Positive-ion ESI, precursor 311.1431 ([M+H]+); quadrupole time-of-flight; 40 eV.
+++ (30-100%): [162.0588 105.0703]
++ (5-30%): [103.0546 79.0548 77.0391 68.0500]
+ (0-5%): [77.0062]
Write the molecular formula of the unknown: C15H22N2O3S. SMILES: CCS(=O)(=O)C1CN(CC(=O)NCc2cccc(C)c2)C1.
